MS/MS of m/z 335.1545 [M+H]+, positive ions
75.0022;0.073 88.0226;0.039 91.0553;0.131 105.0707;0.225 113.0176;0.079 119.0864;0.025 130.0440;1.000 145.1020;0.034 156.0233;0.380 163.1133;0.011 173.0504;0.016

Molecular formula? C16H22N4O2S
Major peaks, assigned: 156.0233 C5H6N3OS+; 145.1020 C11H13+; 130.0440 C4H8N3S+; 113.0176 C4H5N2S+; 91.0553 C7H7+
Do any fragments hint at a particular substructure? 91.0553 = benzyl/tropylium
Predicted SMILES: CCc1nnc(NC(=O)NC(c2ccccc2)C(C)(C)CO)s1
Instrument: Bruker timsTOF Pro 2
Collision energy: 40 eV
Collision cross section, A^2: 183.4
